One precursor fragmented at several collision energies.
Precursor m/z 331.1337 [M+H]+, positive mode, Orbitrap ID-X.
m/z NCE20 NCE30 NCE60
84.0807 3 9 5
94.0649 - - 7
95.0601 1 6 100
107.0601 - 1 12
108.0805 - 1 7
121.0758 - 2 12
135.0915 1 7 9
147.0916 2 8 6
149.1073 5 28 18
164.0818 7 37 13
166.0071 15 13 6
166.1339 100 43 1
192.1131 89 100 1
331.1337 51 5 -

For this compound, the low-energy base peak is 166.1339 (C9H16N3+) and the high-energy base peak is 95.0601 (C5H7N2+).
Which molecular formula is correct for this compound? C15H18N6OS. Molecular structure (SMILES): Cc1nsc(NC(=O)N2CCC(c3cnn(C)c3)CC2)c1C#N.
